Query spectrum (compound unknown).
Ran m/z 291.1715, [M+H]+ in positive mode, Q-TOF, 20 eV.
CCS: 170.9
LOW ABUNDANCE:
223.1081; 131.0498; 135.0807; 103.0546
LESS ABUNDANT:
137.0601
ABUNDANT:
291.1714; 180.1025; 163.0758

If [M+H]+ is correct, the neutral compound is 291.1715 - 1.0073 = 290.1642 Da.
Against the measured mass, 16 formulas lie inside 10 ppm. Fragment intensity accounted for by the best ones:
C16H22N2O3 +4.1 ppm, 100%
C10H23N6O2P +7.6 ppm, 58%
C9H19FN8O2 +9.4 ppm, 95%
C21H22O -9.8 ppm, 3%
In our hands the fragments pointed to C16H22N2O3: +4.1 ppm, RDBE 7.
Major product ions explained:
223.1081 C11H15N2O3+, loss of C5H8
180.1025 C10H14NO2+, loss of C6H9NO
163.0758 C10H11O2+, loss of C6H12N2O
137.0601 C8H9O2+, loss of C8H14N2O
The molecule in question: 3-cyclopentyl-1-(8-methoxy-3,4-dihydro-2H-1-benzopyran-3-yl)urea (C16H22N2O3), SMILES COc1cccc2c1OCC(NC(=O)NC1CCCC1)C2.
